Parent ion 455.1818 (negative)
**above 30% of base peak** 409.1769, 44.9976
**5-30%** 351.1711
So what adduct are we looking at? [M+HCOO]-. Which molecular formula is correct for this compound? C23H26N2O5. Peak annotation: 409.1769 C23H25N2O5-, 351.1711 C21H23N2O3-, 44.9976 CHO2-. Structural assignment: CC(C)c1ccc(OCC(=O)NCC2CC(=O)N(c3ccc4c(c3)OCO4)C2)cc1. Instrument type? Orbitrap ID-X. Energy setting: 20% (normalized).
